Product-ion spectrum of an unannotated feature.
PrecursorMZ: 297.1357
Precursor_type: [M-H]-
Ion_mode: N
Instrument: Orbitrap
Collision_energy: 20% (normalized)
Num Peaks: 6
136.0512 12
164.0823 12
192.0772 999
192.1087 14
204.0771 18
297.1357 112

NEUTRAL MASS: 298.1430
PRECURSOR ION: C16H17N4O2-
FRAGMENTS: 192.0772 C9H10N3O2-
FORMULA: C16H18N4O2
RDBE: 10
GROUPS: amide; lactam; benzene ring; pyrazole
SMILES: Cc1n[nH]c(C)c1NC(=O)C1CC(=O)N(c2ccccc2)C1
NAME: N-(3,5-dimethyl-1H-pyrazol-4-yl)-5-oxo-1-phenylpyrrolidine-3-carboxamide
